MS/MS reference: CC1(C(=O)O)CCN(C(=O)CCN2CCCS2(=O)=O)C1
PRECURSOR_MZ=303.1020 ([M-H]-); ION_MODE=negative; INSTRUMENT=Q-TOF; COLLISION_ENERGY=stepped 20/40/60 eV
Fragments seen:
high: [120.012	182.083	303.102]
mid: [91.980	128.071	138.092]
low: [64.969	70.029]
Collision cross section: 174.3
